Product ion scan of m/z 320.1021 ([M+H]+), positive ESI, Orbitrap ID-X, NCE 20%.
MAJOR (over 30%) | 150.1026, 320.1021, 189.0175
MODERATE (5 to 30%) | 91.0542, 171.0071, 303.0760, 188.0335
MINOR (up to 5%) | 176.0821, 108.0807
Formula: C13H14ClN7O
Diagnostic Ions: 91.0542 = benzyl/tropylium
Class: Organoheterocyclic compounds > Diazines > Pyrazines
Smiles: NC(=NCc1ccccc1)NC(=O)c1nc(Cl)c(N)nc1N
Name: Benzamil
